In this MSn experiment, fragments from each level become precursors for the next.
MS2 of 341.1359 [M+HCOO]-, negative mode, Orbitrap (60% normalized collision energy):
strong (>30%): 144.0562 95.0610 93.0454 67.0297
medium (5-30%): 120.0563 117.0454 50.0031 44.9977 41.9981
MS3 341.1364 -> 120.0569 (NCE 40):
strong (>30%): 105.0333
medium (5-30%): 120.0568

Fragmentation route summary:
C16H17N6O3- -(C10H11N3O3)-> C6H6N3-
Formula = C15H16N6O
Smiles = CCc1cc(C(=O)NCc2cccnc2-n2ccnc2)n[nH]1
